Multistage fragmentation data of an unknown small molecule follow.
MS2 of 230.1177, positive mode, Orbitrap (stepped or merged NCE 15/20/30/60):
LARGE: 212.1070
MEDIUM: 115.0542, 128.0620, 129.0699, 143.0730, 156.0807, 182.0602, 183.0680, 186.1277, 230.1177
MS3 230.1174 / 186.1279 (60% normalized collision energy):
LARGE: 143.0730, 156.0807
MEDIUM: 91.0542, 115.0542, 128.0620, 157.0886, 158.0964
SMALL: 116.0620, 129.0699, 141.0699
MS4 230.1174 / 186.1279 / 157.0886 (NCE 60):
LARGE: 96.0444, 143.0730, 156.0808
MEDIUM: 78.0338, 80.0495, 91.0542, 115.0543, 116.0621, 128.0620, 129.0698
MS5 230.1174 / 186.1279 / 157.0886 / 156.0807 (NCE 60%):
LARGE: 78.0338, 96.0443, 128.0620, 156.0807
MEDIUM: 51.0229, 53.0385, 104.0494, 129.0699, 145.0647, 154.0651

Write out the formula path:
C14H16NO2+, minus CO2 gives C13H16N+, minus C2H5 gives C11H11N+, minus H gives C11H10N+
Question: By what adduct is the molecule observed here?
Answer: [M+H]+
Question: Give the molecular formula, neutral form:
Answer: C14H15NO2
Question: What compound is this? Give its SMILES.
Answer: CCn1cc(-c2ccccc2)c(C(=O)O)c1C
